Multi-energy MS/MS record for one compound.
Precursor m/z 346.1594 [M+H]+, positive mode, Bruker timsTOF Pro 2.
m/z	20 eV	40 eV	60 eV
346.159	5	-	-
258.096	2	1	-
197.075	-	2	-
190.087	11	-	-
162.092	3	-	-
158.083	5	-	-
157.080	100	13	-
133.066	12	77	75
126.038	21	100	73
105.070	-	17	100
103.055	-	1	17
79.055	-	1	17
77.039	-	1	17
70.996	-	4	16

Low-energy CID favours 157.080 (C7H13N2S+), whereas high-energy CID favours 105.070 (C8H9+).
Fragments: 190.087 C11H12NO2+; 157.080 C7H13N2S+; 133.066 C9H9O+; 126.038 C6H8NS+; 105.070 C8H9+; 103.055 C8H7+; 77.039 C6H5+
Formula: C18H23N3O2S
Smiles: C(=O)(CNC(=O)c1cc(C)cc(C)c1)N(C)Cc1csc(CC)n1
